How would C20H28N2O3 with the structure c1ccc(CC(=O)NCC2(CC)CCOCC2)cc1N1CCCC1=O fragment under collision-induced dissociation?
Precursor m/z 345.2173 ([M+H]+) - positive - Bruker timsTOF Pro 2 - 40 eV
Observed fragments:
30-100%: 174.092
5-30%: 202.087, 201.103, 146.097, 144.139, 127.112, 109.102
0-5%: 231.114
CCS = 180.0
